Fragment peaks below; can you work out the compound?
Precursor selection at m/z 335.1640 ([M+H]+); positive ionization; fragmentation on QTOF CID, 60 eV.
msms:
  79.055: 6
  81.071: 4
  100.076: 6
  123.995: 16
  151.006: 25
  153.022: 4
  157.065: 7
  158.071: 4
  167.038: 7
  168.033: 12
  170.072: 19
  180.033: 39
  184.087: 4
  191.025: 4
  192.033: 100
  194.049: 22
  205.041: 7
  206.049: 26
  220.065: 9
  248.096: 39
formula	C17H23ClN4O
groups	tertiary amine; aniline nitrogen; nitrile; pyridine; piperidine; morpholine; aryl chloride
smiles	Cc1nc(N2CCCCC2CN2CCOCC2)c(Cl)cc1C#N
